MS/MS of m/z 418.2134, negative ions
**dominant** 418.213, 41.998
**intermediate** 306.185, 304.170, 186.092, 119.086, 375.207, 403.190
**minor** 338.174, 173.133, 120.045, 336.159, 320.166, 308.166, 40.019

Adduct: [M-H]-
Formula: C25H29N3O3
Fragments: 306.185 C21H24NO-, 304.170 C21H22NO-, 186.092 C12H12NO-, 119.086 C9H11-, 41.998 CNO-
Diagnostic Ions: 41.998 = cyanate
Smiles: c1cc(C2(C)NC(=O)NC2=O)ccc1C(=O)N1CCC(Cc2ccc(C)c(C)c2)CC1
Instrument: Orbitrap ID-X
Collision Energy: NCE 45%
